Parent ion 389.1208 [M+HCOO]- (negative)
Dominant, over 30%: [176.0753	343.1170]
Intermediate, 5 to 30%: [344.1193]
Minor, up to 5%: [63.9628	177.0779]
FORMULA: C15H24N2O3S2
FRAGMENTS: 343.1170 C15H23N2O3S2-; 176.0753 C7H14NO2S-
GROUPS: sulfone; urea; thiophene
NAME: 7,7-dimethyl-1,1-dioxo-N-[1-(thiophen-2-yl)propan-2-yl]-1lambda6,4-thiazepane-4-carboxamide
SMILES: N1(C(=O)NC(C)Cc2cccs2)CCC(C)(C)S(=O)(=O)CC1
INSTRUMENT: Bruker timsTOF Pro 2
COLLISION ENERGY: 20/40/60 eV combined
CCS: 187.1
